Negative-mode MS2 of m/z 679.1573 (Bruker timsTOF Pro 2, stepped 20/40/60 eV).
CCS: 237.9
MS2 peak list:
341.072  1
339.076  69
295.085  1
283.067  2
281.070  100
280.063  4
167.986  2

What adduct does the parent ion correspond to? [2M-H]-
What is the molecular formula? C15H17ClN2O5
Major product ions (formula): 339.076 C15H16ClN2O5-, 281.070 C13H14ClN2O3-
Give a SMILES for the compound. O=C(O)COc1ccc(NC(=O)CN2CCCCC2=O)cc1Cl
Any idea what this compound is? 2-{2-chloro-4-[2-(2-oxopiperidin-1-yl)acetamido]phenoxy}acetic acid
